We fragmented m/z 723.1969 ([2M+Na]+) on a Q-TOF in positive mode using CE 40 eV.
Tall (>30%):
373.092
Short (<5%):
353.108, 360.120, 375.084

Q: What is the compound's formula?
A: C17H19ClN2O4
Q: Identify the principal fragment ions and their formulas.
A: 373.092 C17H19ClN2NaO4+
